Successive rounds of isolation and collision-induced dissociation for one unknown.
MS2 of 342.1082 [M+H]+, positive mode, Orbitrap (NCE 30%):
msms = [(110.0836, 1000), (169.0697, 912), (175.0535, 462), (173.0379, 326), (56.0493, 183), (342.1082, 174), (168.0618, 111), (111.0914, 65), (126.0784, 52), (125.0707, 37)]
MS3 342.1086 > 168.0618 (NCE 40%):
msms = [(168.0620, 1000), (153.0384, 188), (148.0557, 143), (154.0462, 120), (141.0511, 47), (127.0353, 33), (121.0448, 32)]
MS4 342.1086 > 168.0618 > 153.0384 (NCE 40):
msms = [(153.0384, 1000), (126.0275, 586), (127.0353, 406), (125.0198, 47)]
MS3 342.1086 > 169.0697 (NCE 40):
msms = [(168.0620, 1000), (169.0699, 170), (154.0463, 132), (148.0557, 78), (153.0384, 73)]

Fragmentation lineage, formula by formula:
C15H18F2N3O2S+ -(C6H10N2O2S)-> C9H8F2N+ -(CH3)-> C8H5F2N+
Q: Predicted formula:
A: C15H17F2N3O2S
Q: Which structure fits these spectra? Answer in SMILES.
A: Cc1c(S(=O)(=O)N2CCCc3cc(F)c(F)cc32)c(C)nn1C
